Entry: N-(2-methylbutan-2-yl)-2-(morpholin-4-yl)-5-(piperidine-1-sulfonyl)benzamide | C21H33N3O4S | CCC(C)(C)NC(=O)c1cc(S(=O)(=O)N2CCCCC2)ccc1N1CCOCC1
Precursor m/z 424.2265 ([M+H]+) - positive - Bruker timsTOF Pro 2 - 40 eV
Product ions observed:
84.081 Th, 131 / 143.073 Th, 46 / 160.076 Th, 56 / 162.080 Th, 39 / 187.087 Th, 52 / 188.071 Th, 999 / 189.079 Th, 587 / 205.098 Th, 84 / 206.081 Th, 34 / 216.077 Th, 51 / 221.092 Th, 43 / 252.033 Th, 191 / 254.041 Th, 32 / 269.059 Th, 35 / 291.116 Th, 52 / 337.122 Th, 478 / 339.120 Th, 47
CCS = 209.0
